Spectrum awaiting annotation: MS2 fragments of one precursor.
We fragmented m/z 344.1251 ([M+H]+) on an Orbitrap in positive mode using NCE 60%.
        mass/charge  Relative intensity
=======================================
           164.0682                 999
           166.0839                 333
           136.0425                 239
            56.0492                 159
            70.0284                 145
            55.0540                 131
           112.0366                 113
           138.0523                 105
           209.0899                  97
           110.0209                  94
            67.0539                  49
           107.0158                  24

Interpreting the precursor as [M+H]+ gives M = 344.1251 - 1.0073, i.e. 343.1178 Da.
30 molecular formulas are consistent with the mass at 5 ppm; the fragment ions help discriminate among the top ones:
C12H20F3N3O3S +0.2 ppm, 100%
C10H14F5N7O -0.5 ppm, 100%
C10H17N9O3S +0.9 ppm, 100%
C15H14FN7O2 -4.3 ppm, 99%
Coverage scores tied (C12H20F3N3O3S, C10H14F5N7O); formula set to C12H20F3N3O3S (+0.2 ppm, RDBE 3).
Product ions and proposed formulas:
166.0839 C7H11F3N+, loss of C5H10N2O3S
164.0682 C7H9F3N+, loss of C5H12N2O3S
136.0425 C4H10NO2S+, loss of C8H11F3N2O
70.0284 C3H4NO+, loss of C9H17F3N2O2S
56.0492 C3H6N+, loss of C9H15F3N2O3S
Substructure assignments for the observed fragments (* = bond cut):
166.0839 *CC1CCN(CC(F)(F)F)C1
164.0682 *CC1CCN(CC(F)(F)F)C1
136.0425 *N1CCS(=O)(=O)CC1
Spectrum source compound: FC(F)(F)CN1CCC(CNC(=O)N2CCS(=O)(=O)CC2)C1, C12H20F3N3O3S.
